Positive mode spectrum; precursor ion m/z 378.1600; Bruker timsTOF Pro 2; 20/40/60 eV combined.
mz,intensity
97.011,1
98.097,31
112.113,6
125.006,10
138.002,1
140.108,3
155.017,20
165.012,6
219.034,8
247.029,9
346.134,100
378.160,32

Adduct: [M+H]+
Formula: C17H23N5O3S
Smiles: COCc1ccsc1C(=O)Nc1ncn(CC(=O)N2CCCCCC2)n1
